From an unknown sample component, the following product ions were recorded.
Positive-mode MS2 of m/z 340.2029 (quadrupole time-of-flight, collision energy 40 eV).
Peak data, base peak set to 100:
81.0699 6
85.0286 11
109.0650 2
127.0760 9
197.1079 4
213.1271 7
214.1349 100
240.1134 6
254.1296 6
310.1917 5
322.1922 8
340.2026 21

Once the [M+H]+ adduct is accounted for, M = 340.2029 - 1.0073 = 339.1956 Da.
My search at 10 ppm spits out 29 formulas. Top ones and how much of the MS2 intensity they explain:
C11H27FN7O2P +2.5 ppm, 100%
C20H25N3O2 +2.8 ppm, 100%
C10H23F2N9O2 +4.0 ppm, 97%
C13H22FN9O +7.3 ppm, 77%
Equal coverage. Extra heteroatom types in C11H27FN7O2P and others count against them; C20H25N3O2 stands (+2.8 ppm, RDBE 10).
Fragment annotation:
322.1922 C20H24N3O+, loss of water (H2O)
254.1296 C15H16N3O+, loss of C5H10O
240.1134 C14H14N3O+, loss of C6H12O
214.1349 C13H16N3+, loss of C7H10O2
127.0760 C7H11O2+, loss of C13H15N3
85.0286 C4H5O2+, loss of C16H21N3
81.0699 C6H9+, loss of C14H17N3O2
Correct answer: O=C(CCC1CCCO1)Nc1cccc(-c2cn3c(n2)CCCC3)c1 with formula C20H25N3O2
